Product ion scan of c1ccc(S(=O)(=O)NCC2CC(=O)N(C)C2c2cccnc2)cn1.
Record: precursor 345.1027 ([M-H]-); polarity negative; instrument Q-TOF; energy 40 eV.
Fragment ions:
78.0351:3 93.0468:19 118.0662:4 141.9968:10 157.0081:100 345.1043:10
CCS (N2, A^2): 180.8
